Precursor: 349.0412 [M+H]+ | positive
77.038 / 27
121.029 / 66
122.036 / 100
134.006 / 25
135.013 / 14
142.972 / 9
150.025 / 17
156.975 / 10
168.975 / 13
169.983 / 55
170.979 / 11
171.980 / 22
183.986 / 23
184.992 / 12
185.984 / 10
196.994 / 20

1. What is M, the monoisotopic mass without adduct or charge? 348.0335
2. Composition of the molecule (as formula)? C16H13ClN2O3S
3. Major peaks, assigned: 196.994 C8H6ClN2S+; 169.983 C7H5ClNS+; 134.006 C7H4NS+; 121.029 C7H5O2+; 77.038 C6H5+
4. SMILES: COc1ccccc1OCC(=O)Nc1nc2ccc(Cl)cc2s1
5. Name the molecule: N-(6-chloro-1,3-benzothiazol-2-yl)-2-(2-methoxyphenoxy)acetamide
6. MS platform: Bruker timsTOF Pro 2
7. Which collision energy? 60 eV
8. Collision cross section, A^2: 176.4
